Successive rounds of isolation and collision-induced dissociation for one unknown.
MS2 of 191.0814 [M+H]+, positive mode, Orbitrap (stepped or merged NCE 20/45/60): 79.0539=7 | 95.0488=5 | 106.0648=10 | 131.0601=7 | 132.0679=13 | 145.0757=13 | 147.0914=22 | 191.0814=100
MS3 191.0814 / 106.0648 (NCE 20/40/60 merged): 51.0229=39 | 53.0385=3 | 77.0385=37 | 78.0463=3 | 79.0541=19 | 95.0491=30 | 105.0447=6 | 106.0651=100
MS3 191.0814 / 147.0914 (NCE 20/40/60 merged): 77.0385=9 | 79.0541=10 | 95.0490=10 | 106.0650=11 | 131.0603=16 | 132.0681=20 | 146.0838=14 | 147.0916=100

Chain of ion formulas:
C10H11N2O2+, minus CO2 gives C9H11N2+
What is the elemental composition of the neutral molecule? C10H10N2O2. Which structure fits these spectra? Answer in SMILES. Cc1nc2cc(C(=O)O)ccc2n1C.
